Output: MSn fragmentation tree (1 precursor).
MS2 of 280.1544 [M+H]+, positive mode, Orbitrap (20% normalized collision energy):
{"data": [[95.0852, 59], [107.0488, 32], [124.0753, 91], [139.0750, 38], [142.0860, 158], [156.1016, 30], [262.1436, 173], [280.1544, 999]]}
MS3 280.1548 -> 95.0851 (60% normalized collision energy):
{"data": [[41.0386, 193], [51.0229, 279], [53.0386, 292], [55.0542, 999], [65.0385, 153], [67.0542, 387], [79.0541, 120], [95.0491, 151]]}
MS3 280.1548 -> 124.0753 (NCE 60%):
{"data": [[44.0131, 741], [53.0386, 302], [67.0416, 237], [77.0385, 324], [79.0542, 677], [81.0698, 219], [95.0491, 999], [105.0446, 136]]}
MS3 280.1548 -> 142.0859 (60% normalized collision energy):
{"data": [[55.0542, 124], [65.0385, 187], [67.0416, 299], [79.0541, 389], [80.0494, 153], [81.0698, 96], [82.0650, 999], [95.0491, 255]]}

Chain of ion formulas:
C15H22NO4+ -(C8H11NO4)-> C7H11+
C15H22NO4+ -(C8H12O3)-> C7H10NO+
C15H22NO4+ -(C8H10O2)-> C7H12NO2+
1. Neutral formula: C15H21NO4
2. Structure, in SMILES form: O=C(NC1CC=CCC1C(=O)O)C1CCC2CC1CO2
